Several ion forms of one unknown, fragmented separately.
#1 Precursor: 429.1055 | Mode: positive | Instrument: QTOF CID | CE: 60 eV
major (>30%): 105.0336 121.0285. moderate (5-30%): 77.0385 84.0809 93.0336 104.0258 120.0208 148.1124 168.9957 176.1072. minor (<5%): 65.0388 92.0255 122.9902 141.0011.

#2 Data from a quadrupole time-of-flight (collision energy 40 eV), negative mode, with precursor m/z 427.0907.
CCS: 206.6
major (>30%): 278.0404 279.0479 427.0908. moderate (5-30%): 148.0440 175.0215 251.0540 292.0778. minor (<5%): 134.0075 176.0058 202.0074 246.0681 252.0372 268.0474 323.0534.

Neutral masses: 428.0982 from 429.1055 as [M+H]+; 428.0980 from 427.0907 as [M-H]-.
Question: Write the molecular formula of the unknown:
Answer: C20H20N4O3S2
Question: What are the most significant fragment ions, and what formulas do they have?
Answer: from the [M+H]+ precursor, 168.9957 C7H5O3S+, 105.0336 C7H5O+, 84.0809 C5H10N+, 77.0385 C6H5+, 65.0388 C5H5+
Question: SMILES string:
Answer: O=C(Nc1nc(-c2ccccn2)cs1)c1cccc(S(=O)(=O)N2CCCCC2)c1
